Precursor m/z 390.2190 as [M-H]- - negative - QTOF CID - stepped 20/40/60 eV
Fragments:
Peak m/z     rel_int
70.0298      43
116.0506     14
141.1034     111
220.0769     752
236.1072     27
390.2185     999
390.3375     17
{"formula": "C24H29N3O2", "groups": "amide, methoxy, secondary amine, benzene ring, indole, pyrrolidine", "smiles": "CCC1NCCC1C(=O)NCC(c1ccc(OC)cc1)c1c[nH]c2ccccc12"}
